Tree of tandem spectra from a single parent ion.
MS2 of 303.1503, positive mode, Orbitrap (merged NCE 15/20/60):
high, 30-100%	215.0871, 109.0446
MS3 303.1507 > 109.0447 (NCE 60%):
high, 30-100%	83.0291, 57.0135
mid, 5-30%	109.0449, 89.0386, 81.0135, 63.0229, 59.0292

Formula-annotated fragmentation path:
C17H20FN2O2+ -(C10H14N2O2)-> C7H6F+
Adduct	[M+H]+
Formula	C17H19FN2O2
Smiles	CC(NCc1ccc(OCc2ccccc2F)cc1)C(N)=O
Name	Priralfinamide
